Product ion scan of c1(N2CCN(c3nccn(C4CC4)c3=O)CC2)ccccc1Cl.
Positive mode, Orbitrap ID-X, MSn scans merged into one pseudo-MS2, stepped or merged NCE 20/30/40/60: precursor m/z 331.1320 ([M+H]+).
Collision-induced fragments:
54.0212 [2], 108.0555 [3], 109.0633 [30], 111.0551 [3], 118.0648 [5], 119.0726 [7], 136.0504 [10], 137.0582 [26], 138.0660 [10], 150.1024 [4], 154.0415 [8], 178.0974 [100], 180.0574 [3], 331.1322 [30]
